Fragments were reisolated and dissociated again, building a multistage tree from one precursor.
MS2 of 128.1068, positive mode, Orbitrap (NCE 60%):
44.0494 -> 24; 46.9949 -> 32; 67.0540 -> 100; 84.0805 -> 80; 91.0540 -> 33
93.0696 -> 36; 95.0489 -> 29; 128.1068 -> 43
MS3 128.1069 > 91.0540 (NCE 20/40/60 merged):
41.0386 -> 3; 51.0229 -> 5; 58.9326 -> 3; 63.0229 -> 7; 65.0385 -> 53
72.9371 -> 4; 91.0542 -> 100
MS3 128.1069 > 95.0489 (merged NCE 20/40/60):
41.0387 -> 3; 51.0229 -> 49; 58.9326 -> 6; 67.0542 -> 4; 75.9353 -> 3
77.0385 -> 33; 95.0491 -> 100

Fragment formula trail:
C7H14NO+ -(H7NO)-> C7H7+
C7H14NO+ -(CH7N)-> C6H7O+
How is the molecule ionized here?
[M+H]+
Which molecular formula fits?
C7H13NO
Compound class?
Tropane alkaloids
Metabolite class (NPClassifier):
Alkaloids > Ornithine alkaloids > Tropane alkaloids
SMILES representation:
OC1CC2CCC(C1)N2
What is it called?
Nortropine
